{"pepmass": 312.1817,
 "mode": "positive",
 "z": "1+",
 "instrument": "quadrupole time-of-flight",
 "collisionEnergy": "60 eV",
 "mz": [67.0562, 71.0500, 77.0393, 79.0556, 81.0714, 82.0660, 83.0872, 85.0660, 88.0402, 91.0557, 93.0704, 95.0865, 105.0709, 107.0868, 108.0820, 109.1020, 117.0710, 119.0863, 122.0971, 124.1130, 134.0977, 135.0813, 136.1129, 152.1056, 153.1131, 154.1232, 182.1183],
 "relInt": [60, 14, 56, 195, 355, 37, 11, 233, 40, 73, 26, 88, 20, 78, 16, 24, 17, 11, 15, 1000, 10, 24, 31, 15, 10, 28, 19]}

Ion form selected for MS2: [M+H]+
Neutral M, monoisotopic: 311.1733
Formula: C16H25NO5
Precursor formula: C16H26NO5+
Determine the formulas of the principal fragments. 124.1130 C8H14N+; 85.0660 C5H9O+; 81.0714 C6H9+
Identify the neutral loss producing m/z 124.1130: C8H12O5
Structure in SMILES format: O=C(O)C1CC2CCCCC2N1C(=O)COCC1CCCO1
